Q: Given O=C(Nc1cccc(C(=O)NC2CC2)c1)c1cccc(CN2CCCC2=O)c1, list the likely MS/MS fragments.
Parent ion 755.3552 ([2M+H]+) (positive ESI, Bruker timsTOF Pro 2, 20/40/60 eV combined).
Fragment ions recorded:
378.1822 100
321.1237 53
200.0709 20
202.0866 14
238.0856 5
